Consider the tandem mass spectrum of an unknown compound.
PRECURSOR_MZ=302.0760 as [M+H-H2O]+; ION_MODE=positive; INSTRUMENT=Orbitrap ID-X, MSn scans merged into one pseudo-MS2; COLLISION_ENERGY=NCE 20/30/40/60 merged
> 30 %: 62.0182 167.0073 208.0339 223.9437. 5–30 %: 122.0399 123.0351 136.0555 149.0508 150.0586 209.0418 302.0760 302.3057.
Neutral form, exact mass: 319.0791. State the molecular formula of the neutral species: C15H14FN3O2S. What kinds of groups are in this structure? amide, aniline nitrogen, benzene ring, aryl fluoride. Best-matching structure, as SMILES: c1ccc(OCC(=O)NNC(=S)Nc2ccc(F)cc2)cc1.
